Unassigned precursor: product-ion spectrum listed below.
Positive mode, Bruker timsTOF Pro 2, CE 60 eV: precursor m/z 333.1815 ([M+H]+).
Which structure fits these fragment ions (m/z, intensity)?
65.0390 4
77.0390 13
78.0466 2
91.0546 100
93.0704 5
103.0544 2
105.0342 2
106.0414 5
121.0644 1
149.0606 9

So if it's [M+H]+, the molecule itself is 333.1815 - 1.0073 = 332.1742 Da.
35 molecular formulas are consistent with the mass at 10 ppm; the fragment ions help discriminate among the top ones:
C18H24N2O4 +1.9 ppm, 100%
C18H25ClN4 -7.7 ppm, 100%
C14H20N8O2 +9.9 ppm, 100%
The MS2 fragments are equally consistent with C18H24N2O4 and with C18H25ClN4; C18H24N2O4 is the formula (+1.9 ppm, RDBE 8).
Assign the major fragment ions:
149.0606 C9H9O2+, loss of C9H16N2O2
106.0414 C7H6O+, loss of C11H19N2O3
93.0704 C7H9+, loss of C11H16N2O4
91.0546 C7H7+, loss of C11H18N2O4
77.0390 C6H5+, loss of C12H20N2O4; phenyl
65.0390 C5H5+, loss of C13H20N2O4
Bond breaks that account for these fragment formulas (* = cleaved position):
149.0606 *C(=O)c1cccc(OC)c1C
93.0704 *c1cccc(*)c1C
91.0546 *c1cccc(*)c1C
What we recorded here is 3-methoxy-2-methyl-N-[(2S,3S)-6-oxo-2-(oxolan-2-yl)piperidin-3-yl]benzamide, with formula C18H24N2O4 and SMILES COc1cccc(C(=O)NC2CCC(=O)NC2C2CCCO2)c1C.
